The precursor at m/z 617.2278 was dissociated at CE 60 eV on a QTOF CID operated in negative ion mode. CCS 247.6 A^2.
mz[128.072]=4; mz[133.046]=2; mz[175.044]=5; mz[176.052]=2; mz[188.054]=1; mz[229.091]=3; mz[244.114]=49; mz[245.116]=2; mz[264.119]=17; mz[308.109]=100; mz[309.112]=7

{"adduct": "[2M-H]-", "formula": "C16H17F2NO3", "precursor_ion": "C32H33F4N2O6-", "smiles": "O=C(O)C1CCN(C(=O)C2CC2c2ccc(F)cc2F)CC1"}
